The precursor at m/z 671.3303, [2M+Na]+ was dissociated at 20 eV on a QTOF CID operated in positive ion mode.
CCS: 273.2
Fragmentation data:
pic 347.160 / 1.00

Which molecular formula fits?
C17H20N6O
Note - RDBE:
11
